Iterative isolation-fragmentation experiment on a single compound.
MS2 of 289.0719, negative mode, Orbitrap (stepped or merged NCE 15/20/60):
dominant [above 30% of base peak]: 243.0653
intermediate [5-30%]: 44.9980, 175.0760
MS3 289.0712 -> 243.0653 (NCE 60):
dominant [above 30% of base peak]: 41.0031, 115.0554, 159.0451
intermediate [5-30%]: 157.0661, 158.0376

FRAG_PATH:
C15H13O6- -(CH2O2)-> C14H11O4-
{"adduct": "[M+HCOO]-", "formula": "C14H12O4", "smiles": "Oc1cc(O)cc(C=Cc2ccc(O)cc2O)c1", "name": "Oxyresveratrol", "main_family": "Moraceae"}
